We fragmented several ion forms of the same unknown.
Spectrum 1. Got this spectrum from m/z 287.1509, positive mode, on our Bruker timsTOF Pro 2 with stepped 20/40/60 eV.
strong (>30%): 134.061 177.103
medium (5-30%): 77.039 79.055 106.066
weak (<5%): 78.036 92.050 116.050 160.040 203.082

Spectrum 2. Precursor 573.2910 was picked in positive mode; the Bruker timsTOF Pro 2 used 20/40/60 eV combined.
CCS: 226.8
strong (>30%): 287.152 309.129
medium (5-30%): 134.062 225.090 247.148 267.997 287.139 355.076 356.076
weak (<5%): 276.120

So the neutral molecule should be 286.1436 from 287.1509 as [M+H]+; 286.1419 from 573.2910 as [2M+H]+.
Question: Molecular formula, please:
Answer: C15H18N4O2
Question: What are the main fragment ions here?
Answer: from the [2M+H]+ precursor, 287.152 C15H19N4O2+, 134.062 C8H8NO+
Question: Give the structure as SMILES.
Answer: CN(Cc1cccc(C(N)=O)c1)Cc1nnc(C2CC2)o1
Question: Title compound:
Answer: 3-({[(5-cyclopropyl-1,3,4-oxadiazol-2-yl)methyl](methyl)amino}methyl)benzamide
